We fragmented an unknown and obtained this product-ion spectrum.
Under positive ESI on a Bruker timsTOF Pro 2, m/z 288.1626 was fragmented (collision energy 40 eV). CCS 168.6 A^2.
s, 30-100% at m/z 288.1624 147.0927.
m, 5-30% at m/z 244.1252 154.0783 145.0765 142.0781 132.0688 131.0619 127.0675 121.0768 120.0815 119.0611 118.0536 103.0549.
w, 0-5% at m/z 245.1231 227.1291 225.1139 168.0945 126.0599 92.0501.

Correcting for [M+H]+, the parent compound comes out at 288.1626 - 1.0073 = 287.1553 Da.
13 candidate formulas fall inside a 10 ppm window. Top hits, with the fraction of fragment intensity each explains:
C12H19F2N5O -1.5 ppm, 98%
C15H18FN5 +2.4 ppm, 100%
C12H22FN5S -9.3 ppm, 90%
Fragment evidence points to C15H18FN5; deviation +2.4 ppm, 9 rings plus double bonds.
Diagnostic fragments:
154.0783 C7H9FN3+, loss of C8H10N2
147.0927 C9H11N2+, loss of C6H8FN3
145.0765 C9H9N2+, loss of C6H10FN3
142.0781 C6H9FN3+, loss of C9H10N2
131.0619 C8H7N2+, loss of C7H12FN3
127.0675 C6H8FN2+, loss of C9H11N3
121.0768 C7H9N2+, loss of C8H10FN3
120.0815 C8H10N+, loss of C7H9FN4
119.0611 C7H7N2+, loss of C8H12FN3
The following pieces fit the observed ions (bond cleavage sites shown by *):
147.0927 *CCC(CC*)c1ccncn1
145.0765 *CCC(CC*)c1ccncn1
142.0781 *N(*)c1nc(C)nc(C)c1F
127.0675 *c1nc(C)nc(C)c1F
Formula C15H18FN5 - structure Cc1nc(C)c(F)c(N2CCC(c3ccncn3)CC2)n1.
